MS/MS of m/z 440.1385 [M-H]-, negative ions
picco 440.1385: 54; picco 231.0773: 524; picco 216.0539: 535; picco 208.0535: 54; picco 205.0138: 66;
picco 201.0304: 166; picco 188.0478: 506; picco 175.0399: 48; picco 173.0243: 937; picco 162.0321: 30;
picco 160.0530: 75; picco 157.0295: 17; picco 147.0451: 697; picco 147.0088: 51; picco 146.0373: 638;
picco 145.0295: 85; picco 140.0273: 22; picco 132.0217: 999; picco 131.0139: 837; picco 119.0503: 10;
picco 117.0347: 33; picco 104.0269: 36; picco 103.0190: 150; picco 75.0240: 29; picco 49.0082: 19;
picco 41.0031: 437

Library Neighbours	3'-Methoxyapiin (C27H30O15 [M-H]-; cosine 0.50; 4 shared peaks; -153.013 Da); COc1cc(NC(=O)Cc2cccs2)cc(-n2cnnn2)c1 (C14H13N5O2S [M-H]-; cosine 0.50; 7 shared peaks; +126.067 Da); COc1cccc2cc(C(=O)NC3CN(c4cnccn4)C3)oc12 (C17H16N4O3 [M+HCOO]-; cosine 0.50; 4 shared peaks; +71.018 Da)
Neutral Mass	441.1455
Formula	C23H24ClN3O4
Fragments	231.0773 C12H11N2O3-, 208.0535 C11H11ClNO-, 117.0347 C8H5O-, 103.0190 C7H3O-, 41.0031 C2HO-
Smiles	COc1ccc(-c2ccc(=O)n(CCCC(=O)Nc3cccc(Cl)c3C)n2)cc1OC
Instrument	Orbitrap ID-X, MSn scans merged into one pseudo-MS2
Collision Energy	stepped or merged NCE 20/30/40/60
